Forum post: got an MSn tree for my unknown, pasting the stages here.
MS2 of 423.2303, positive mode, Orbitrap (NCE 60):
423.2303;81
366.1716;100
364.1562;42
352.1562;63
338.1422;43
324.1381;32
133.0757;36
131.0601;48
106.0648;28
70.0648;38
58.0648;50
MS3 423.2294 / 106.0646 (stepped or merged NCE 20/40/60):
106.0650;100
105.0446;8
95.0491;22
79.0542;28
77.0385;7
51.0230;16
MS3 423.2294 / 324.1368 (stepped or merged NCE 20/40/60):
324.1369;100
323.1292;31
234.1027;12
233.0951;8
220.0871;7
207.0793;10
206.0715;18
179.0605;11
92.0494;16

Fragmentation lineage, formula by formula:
C26H27N6+, minus C5H11N2 gives C21H16N4+
adduct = [M+H]+
formula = C26H26N6
smiles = Cc1ccc(-c2nc3ccc(-c4nc5ccc(N6CCN(C)CC6)cc5[nH]4)cc3[nH]2)cc1
